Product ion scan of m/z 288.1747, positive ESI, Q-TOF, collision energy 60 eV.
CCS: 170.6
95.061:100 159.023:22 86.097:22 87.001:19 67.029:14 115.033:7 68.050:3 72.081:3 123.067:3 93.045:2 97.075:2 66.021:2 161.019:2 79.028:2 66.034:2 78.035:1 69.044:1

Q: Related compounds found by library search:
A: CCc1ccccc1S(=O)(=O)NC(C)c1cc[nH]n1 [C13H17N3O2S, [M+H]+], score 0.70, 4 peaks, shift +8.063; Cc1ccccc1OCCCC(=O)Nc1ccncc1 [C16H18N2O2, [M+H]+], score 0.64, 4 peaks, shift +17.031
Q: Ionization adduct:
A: [M+H]+
Q: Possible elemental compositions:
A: C13H22F5N (+0.6 ppm), C13H25N3O2S (+2.4 ppm), C18H22FNO (-3.9 ppm), C15H26ClNO2 (+7.7 ppm); 11 CHNOPSFCl formulas within 10 ppm
Q: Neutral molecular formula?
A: C13H25N3O2S
Q: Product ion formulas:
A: 115.033 C4H7N2S+, 95.061 C5H7N2+, 87.001 C2H3N2S+, 86.097 C5H12N+, 72.081 C4H10N+, 68.050 C4H6N+, 67.029 C3H3N2+
Q: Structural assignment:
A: CC(C)CN(CC(C)C)S(=O)(=O)c1cn(CC)cn1
Q: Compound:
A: 1-ethyl-N,N-bis(2-methylpropyl)-1H-imidazole-4-sulfonamide
